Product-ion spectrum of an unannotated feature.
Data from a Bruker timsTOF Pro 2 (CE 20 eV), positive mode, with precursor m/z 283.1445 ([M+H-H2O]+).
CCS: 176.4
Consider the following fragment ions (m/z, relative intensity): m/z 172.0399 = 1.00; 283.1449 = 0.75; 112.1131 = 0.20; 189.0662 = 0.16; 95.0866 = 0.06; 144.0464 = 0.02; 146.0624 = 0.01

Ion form [M+H-H2O]+; neutral M computed as 283.1445 + 17.0033 = 300.1478.
Formula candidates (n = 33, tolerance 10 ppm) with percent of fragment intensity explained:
C10H20N8OS -1.0 ppm, 100%
C17H20N2O3 +1.3 ppm, 100%
C12H21ClN6O +4.2 ppm, 100%
Parsimony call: C17H20N2O3 (+1.3 ppm, RDBE 9) beats C10H20N8OS, which covers the fragments equally but needs more heteroatom kinds.
Top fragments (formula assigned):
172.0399 C10H6NO2+, loss of C7H13N
112.1131 C7H14N+, loss of C10H5NO2
Verdict: N1-[1-(1-benzofuran-2-yl)ethyl]-N'1-methylcyclobutane-1,1-dicarboxamide, formula C17H20N2O3, SMILES CNC(=O)C1(C(=O)NC(C)c2cc3ccccc3o2)CCC1.
